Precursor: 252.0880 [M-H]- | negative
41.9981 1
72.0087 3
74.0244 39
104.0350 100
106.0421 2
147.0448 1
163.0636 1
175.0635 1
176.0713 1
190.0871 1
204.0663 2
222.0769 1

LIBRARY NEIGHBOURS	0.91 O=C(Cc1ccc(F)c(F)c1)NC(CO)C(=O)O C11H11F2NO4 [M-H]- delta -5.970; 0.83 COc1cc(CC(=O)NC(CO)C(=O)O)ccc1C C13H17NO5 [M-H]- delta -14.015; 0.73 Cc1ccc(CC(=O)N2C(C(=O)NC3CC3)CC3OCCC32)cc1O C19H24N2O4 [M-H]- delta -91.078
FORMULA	C12H15NO5
FRAGMENTS	104.0350 C3H6NO3-; 74.0244 C2H4NO2-; 72.0087 C2H2NO2-
RDBE	6
SMILES	COc1ccc(CC(=O)NC(CO)C(=O)O)cc1
INSTRUMENT	Orbitrap ID-X
COLLISION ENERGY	NCE 30%
